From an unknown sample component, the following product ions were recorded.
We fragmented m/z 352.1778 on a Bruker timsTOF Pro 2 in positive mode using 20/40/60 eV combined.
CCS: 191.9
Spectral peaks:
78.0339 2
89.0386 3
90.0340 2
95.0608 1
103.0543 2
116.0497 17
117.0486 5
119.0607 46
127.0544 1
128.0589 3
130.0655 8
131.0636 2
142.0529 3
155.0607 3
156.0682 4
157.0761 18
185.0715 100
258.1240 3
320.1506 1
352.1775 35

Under [M+H]+, neutral M equals 352.1778 - 1.0073 = 351.1705 Da.
Formula: C19H21N5O2, +2.8 ppm, RDBE 12 (one of 38 candidates at 10 ppm).
Explaining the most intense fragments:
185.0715 C11H9N2O+, loss of C8H13N3O
157.0761 C10H9N2+, loss of C9H13N3O2
130.0655 C9H8N+, loss of C10H14N4O2
119.0607 C7H7N2+, loss of C12H15N3O2
116.0497 C8H6N+, loss of C11H16N4O2
Formula C19H21N5O2 - structure COC1CC(c2ncc[nH]2)N(C(=O)c2ccc(-n3nccc3C)cc2)C1.
